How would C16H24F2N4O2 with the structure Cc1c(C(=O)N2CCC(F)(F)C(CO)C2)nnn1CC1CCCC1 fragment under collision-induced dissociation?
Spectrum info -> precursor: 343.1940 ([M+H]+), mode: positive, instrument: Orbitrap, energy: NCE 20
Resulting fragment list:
83.0855	31	C6H11+
84.0443	20	C4H6NO+
114.0712	65	C6H9FN+
132.0618	21	C6H8F2N+
134.0775	35	C6H10F2N+
164.1068	35
166.1226	279
184.1331	100
210.1237	171
221.1397	40	C11H17N4O+
233.1094	21
293.1770	43	C15H22FN4O+
305.1771	24	C16H22FN4O+
315.1876	121
323.1870	33	C16H24FN4O2+
343.1934	999	C16H25F2N4O2+
